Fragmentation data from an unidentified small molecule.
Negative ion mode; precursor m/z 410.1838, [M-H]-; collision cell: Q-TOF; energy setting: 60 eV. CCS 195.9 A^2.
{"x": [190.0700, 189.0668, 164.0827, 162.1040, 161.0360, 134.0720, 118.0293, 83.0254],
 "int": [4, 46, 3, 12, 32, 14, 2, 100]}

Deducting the [M-H]- adduct from the precursor gives 410.1838 + 1.0073 = 411.1911 Da.
Filtering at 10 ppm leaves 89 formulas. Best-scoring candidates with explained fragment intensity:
C21H25N5O4 +1.0 ppm, 100%
C18H26FN5O5 -1.8 ppm, 100%
C19H30N3O5P -3.0 ppm, 100%
C16H26ClN9O2 +3.1 ppm, 100%
C15H26N9O3P +3.5 ppm, 100%
Coverage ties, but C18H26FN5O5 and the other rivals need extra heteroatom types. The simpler C21H25N5O4 is right (+1.0 ppm; RDBE 12).
Proposed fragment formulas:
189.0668 C10H9N2O2-, loss of C11H15N3O2
162.1040 C9H12N3-, loss of C12H12N2O4
161.0360 C8H5N2O2-, loss of C13H19N3O2
134.0720 C7H8N3-, loss of C14H16N2O4
83.0254 C3H3N2O-, loss of C18H21N3O3
Compound: CCn1c(=O)c2ccccc2n(CC(=O)NC2(c3noc(C)n3)CCCCC2)c1=O; Formula: C21H25N5O4
